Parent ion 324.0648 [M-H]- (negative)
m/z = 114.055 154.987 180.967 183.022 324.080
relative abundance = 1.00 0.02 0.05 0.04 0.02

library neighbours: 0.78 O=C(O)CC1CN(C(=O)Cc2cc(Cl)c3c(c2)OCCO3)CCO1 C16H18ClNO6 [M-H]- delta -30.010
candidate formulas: C11H12ClF4N5 (+1.0 ppm), C15H16ClNO5 (+1.2 ppm), C13H12FN3O6 (+3.3 ppm), C11H17ClF5NS (+9.3 ppm); 77 CHNOPSFCl formulas within 10 ppm
formula: C15H16ClNO5
smiles: O=C(O)C1CCN(C(=O)Cc2cc(Cl)c3c(c2)OCCO3)C1
instrument: Bruker timsTOF Pro 2
collision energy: 20/40/60 eV combined
ccs: 183.1
